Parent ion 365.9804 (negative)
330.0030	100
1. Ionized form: [M+Cl]-
2. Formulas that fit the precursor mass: C11H14Cl2F2NO2P (+0.8 ppm), C12H6N5O5P (+1.0 ppm), C13H14ClNO3S2 (+1.9 ppm), C9H4F3N7O2S (+3.2 ppm), C9H7F2N7OS2 (-3.5 ppm); 46 CHNOPSFCl formulas within 5 ppm
3. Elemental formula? C13H14ClNO3S2
4. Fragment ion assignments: 330.0030 C13H13ClNO3S2-
5. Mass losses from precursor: ClH (hydrogen chloride) to 330.0030
6. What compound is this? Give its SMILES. O=S(=O)(NCC(O)Cc1ccccc1)c1ccc(Cl)s1
7. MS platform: Orbitrap ID-X
8. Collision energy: 15% (normalized)
